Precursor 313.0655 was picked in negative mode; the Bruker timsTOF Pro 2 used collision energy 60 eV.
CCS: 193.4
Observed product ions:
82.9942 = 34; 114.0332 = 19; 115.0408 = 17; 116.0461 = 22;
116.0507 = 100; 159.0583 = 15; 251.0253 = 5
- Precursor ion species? [M-H]-
- Formula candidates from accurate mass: C16H14N2O3S (+0.8 ppm), C11H17F2O6P (-1.0 ppm), C21H11FO2 (-4.9 ppm), C9H14F3N4O3P (-8.9 ppm), C10H14ClF3N4O2 (-9.4 ppm); 69 CHNOPSFCl formulas within 10 ppm
- So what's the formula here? C16H14N2O3S
- Any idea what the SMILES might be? O=C(O)CC(NC(=O)c1ccc2cc[nH]c2c1)c1cccs1
